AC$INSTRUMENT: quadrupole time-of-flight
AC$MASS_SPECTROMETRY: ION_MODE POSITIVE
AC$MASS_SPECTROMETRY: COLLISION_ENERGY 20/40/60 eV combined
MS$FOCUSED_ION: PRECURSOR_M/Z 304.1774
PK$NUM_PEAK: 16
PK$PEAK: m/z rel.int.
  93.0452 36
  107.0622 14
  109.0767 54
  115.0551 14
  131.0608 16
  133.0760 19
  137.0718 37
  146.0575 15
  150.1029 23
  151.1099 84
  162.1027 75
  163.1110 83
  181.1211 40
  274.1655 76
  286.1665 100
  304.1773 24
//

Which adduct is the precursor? [M+H]+. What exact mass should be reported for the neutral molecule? 303.1695. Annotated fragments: 286.1665 C15H20N5O+, 274.1655 C14H20N5O+, 162.1027 C9H12N3+, 137.0718 C7H9N2O+, 109.0767 C6H9N2+. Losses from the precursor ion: H2O (water) to 286.1665, CH2O (formaldehyde) to 274.1655. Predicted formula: C15H21N5O2. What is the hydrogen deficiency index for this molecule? 8. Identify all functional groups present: methoxy, secondary amine, pyrazole. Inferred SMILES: COc1nccnc1CNC1CCOC1c1cnn(C)c1C.
